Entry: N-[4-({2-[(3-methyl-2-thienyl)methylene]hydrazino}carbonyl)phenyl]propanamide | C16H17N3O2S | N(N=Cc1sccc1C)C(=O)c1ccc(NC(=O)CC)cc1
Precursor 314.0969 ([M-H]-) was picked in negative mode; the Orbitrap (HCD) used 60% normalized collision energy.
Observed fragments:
strong (>30%): 41.998 [CNO-] 92.050 [C6H6N-] 117.046 [C7H5N2-] 148.077 [C9H10NO-]
medium (5-30%): 173.072 [C10H9N2O-] 147.069 [C9H9NO-] 135.056 [C7H7N2O-] 191.083 [C10H11N2O2-] 97.012 [C5H5S-] 122.025
weak (<5%): 118.030 [C7H4NO-] 55.019 [C3H3O-] 161.036 [C8H5N2O2-] 146.061 [C9H8NO-] 137.007 82.996 [C4H3S-] 109.012 [C6H5S-] 123.015 [C6H5NS-]
